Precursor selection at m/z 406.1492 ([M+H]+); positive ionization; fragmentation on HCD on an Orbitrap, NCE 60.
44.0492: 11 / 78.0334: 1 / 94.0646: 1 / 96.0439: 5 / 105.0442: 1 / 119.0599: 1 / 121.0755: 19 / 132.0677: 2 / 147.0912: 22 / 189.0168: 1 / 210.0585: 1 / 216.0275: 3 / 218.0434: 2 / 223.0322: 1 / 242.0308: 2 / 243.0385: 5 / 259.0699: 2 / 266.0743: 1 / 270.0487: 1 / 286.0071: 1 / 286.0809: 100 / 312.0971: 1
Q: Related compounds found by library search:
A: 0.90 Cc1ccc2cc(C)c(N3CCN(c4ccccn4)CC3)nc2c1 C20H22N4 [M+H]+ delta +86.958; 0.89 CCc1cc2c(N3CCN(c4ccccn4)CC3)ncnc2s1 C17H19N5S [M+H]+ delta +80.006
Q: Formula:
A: C22H20FN5S
Q: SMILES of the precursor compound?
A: Cc1sc2ncnc(N3CCN(c4ccccn4)CC3)c2c1-c1ccc(F)cc1
